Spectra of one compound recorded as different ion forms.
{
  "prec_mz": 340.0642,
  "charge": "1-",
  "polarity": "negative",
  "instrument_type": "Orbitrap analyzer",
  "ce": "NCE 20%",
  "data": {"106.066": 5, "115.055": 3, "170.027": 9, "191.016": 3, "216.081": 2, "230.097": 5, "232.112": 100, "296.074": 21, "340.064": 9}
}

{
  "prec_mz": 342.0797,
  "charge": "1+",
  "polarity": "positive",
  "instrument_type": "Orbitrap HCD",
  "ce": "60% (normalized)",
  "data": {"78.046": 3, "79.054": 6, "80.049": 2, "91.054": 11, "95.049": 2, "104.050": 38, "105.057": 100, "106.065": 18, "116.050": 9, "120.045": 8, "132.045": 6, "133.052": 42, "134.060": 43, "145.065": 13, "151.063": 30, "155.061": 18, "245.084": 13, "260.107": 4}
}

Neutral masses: 341.0715 from 340.0642 as [M-H]-; 341.0724 from 342.0797 as [M+H]+.
1. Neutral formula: C18H15NO4S
2. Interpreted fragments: from the [M+H]+ precursor, 151.063 C8H9NO2+; 134.060 C8H8NO+; 133.052 C8H7NO+; 105.057 C7H7N+; 104.050 C7H6N+
3. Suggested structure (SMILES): CN(c1ccccc1C(=O)O)S(=O)(=O)c1cccc2ccccc12
4. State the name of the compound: 2-[methyl(1-naphthylsulfonyl)amino]benzoic acid
